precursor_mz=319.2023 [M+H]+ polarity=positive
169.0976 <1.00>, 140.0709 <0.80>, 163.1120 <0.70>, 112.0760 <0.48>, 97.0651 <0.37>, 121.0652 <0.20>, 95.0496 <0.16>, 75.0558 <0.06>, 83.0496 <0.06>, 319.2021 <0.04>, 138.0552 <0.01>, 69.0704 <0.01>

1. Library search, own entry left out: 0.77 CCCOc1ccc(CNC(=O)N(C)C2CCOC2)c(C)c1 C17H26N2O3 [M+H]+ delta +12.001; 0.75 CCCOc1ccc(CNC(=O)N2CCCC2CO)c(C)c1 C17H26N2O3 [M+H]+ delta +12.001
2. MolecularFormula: C18H26N2O3
3. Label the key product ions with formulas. 169.0976 C8H13N2O2+; 163.1120 C11H15O+; 140.0709 C7H10NO2+
4. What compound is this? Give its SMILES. CCCOc1ccc(CNC(=O)N2CCC23CCOC3)c(C)c1
5. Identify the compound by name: N-[(2-methyl-4-propoxyphenyl)methyl]-6-oxa-1-azaspiro[3.4]octane-1-carboxamide
6. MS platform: Bruker timsTOF Pro 2
7. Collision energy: 20 eV
8. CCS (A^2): 187.3
